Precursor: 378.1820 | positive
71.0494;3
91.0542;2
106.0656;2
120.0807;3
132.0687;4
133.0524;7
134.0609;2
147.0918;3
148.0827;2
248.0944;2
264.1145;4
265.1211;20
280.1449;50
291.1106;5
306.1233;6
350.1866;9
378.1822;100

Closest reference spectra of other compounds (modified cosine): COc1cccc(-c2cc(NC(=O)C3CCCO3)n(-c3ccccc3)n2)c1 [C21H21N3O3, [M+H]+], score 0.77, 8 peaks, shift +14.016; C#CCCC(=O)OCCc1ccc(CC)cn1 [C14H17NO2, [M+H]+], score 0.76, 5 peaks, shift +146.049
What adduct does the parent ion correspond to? [M+H]+
Neutral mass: 377.1739
Neutral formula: C22H23N3O3
MS2 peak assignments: 350.1866 C21H24N3O2+, 306.1233 C18H16N3O2+, 280.1449 C17H18N3O+
Neutral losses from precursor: CO (carbon monoxide) to 350.1866
Annotation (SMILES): COc1ccccc1-c1cc(NC(=O)C2CCCO2)n(-c2ccc(C)cc2)n1
Instrument: Bruker timsTOF Pro 2
Which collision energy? stepped 20/40/60 eV
CCS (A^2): 194.2
